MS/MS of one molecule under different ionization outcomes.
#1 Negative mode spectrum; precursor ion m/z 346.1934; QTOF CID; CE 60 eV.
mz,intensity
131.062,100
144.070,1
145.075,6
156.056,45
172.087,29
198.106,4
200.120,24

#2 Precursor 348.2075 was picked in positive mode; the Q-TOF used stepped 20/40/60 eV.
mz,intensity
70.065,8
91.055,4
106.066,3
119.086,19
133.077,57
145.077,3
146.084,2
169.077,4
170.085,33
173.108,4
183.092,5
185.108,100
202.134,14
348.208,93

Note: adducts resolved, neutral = 347.2007 from 346.1934 as [M-H]-; 347.2002 from 348.2075 as [M+H]+.
1. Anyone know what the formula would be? C22H25N3O
2. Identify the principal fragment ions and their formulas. from the [M+H]+ precursor, 202.134 C12H16N3+, 185.108 C12H13N2+, 170.085 C11H10N2+, 133.077 C8H9N2+, 119.086 C9H11+
3. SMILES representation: C(=O)(Cc1cc(C)ccc1C)N1CCCC1c1nc2cc(C)ccc2[nH]1
